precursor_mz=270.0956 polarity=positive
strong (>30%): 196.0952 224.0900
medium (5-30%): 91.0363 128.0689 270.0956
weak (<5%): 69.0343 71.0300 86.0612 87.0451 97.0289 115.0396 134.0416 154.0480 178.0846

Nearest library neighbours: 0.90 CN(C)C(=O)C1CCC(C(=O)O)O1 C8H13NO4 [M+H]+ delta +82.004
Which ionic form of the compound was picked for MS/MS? [M+H]+
Formula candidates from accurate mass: C13H16FNO2S (-0.9 ppm), C7H16ClN5O4 (-2.8 ppm), C10H14F3NO4 (+3.1 ppm), C10H15ClF3N3 (-8.7 ppm), C9H12FN7S (+9.0 ppm); 20 CHNOPSFCl formulas within 10 ppm
Neutral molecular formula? C10H14F3NO4
What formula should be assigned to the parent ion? C10H15F3NO4+
Equivalents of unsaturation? 3
What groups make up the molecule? carboxylic acid; amide; trifluoromethyl
What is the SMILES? O=C(O)C1CCC(C(=O)NCCCC(F)(F)F)O1
MS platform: Bruker timsTOF Pro 2
Which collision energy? 20/40/60 eV combined
CCS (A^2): 151.6
